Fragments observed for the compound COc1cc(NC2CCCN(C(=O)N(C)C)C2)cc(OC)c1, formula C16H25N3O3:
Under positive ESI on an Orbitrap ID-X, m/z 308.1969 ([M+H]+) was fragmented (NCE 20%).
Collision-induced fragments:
72.0443/10, 84.0807/3, 101.0709/5, 110.0600/11, 155.1178/100, 245.1286/2, 263.1389/44, 308.1969/58
